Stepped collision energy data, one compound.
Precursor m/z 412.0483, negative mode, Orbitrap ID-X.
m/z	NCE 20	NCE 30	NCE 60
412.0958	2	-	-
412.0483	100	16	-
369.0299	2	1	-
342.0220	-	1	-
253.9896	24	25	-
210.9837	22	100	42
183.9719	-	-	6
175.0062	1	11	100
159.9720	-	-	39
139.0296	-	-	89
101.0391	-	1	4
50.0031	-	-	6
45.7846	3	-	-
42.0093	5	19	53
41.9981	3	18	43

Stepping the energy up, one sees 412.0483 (C18H12Cl2N7O-) lose its lead to 175.0062 (C9H4ClN2-).
- The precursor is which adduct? [M-H]-
- Propose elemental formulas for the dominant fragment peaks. 253.9896 C10H6Cl2N3O-; 210.9837 C9H5Cl2N2-; 175.0062 C9H4ClN2-; 139.0296 C9H3N2-; 41.9981 CNO-
- Write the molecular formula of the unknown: C18H13Cl2N7O
- Putative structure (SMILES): O=C(NC(c1ccccc1)c1nn[nH]n1)c1ccn(-c2ccc(Cl)cc2Cl)n1
